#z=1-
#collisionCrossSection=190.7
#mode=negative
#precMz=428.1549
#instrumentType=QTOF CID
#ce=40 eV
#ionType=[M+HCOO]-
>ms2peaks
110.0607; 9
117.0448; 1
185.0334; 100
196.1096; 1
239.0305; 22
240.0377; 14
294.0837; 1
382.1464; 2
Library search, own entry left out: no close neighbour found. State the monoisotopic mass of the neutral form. 383.1569. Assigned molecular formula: C17H20F3N5O2. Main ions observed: 185.0334 C8H4F3N2-, 110.0607 C6H8NO-. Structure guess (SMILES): NCCNC(=O)C1CCCN(C(=O)c2c(C(F)(F)F)nc3ccccn23)C1.
